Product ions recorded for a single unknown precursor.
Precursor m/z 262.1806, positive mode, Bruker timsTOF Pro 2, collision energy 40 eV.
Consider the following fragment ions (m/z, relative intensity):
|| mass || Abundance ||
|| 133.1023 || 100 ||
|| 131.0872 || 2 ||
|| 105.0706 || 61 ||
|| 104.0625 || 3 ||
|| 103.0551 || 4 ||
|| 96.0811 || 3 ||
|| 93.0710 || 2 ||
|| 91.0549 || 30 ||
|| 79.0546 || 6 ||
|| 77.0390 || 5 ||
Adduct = [M+H]+
Formula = C16H23NO2
Smiles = CCCc1cccc(CN2CC(C(C)C(=O)O)C2)c1
Name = 2-{1-[(3-propylphenyl)methyl]azetidin-3-yl}propanoic acid
